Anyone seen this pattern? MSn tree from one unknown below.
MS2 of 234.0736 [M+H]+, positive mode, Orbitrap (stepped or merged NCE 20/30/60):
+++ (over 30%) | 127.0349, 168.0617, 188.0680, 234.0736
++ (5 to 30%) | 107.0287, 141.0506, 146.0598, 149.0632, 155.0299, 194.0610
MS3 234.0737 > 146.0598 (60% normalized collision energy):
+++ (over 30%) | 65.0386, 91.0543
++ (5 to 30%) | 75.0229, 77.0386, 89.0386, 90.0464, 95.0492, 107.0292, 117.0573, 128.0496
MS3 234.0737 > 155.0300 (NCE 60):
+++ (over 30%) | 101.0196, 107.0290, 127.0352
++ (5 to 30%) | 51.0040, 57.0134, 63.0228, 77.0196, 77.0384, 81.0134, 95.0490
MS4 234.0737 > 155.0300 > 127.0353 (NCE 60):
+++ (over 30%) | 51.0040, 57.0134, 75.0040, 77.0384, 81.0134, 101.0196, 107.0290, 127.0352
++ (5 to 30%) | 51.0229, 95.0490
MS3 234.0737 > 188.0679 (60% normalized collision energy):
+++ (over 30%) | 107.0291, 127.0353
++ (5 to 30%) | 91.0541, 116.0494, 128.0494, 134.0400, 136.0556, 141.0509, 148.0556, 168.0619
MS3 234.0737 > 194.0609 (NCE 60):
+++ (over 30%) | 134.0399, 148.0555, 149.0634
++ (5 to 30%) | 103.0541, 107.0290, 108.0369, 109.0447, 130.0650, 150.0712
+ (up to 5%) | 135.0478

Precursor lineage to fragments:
C10H11F3NO2+ -(CH3F3O)-> C9H8NO+
C10H11F3NO2+ -(C2H6FNO)-> C8H5F2O+ -(CO)-> C7H5F2+
C10H11F3NO2+ -(CH2O2)-> C9H9F3N+
C10H11F3NO2+ -(F2H2)-> C10H9FNO2+
{"formula": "C10H10F3NO2", "smiles": "c1ccc(C(NC)C(=O)O)c(C(F)(F)F)c1", "name": "2-(methylamino)-2-[2-(trifluoromethyl)phenyl]acetic acid"}
